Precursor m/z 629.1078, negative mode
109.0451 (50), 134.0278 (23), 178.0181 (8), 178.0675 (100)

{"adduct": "[2M-H]-", "formula": "C13H14FNO5S", "fragments": "178.0675 C10H9FNO-; 178.0181 C5H8NO4S-; 134.0278 C4H8NO2S-; 109.0451 C7H6F-", "rdbe": "7", "groups": "carboxylic acid, amide, sulfone, benzene ring, aryl fluoride", "smiles": "O=C(O)C1CS(=O)(=O)CCN1C(=O)Cc1ccc(F)cc1", "instrument": "Bruker timsTOF Pro 2", "collision_energy": "60 eV", "ccs": "250.7"}
